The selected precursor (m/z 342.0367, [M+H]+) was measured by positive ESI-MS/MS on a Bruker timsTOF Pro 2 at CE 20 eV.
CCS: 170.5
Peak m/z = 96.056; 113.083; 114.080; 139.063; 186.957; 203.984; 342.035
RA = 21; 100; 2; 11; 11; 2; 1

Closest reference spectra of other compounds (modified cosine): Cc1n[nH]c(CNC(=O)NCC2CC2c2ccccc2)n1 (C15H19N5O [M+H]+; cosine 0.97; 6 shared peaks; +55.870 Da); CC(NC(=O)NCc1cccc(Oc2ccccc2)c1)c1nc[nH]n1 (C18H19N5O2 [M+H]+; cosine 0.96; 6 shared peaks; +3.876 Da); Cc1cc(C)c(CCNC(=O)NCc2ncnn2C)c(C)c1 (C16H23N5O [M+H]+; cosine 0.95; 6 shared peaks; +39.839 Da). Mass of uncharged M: 341.0288. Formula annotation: C12H13BrFN5O. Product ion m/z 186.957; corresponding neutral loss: C5H9N5O. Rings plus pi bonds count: 8. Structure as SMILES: Cc1n[nH]c(CNC(=O)NCc2ccc(F)cc2Br)n1.
